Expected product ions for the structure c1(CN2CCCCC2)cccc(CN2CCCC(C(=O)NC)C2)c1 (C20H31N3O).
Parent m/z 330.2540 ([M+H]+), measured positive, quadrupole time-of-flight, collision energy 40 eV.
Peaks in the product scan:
low abundance [up to 5%]:
77.039 103.055 216.139
less abundant [5 to 30%]:
79.055 126.092 188.144 245.166 330.255
abundant [over 30%]:
105.071
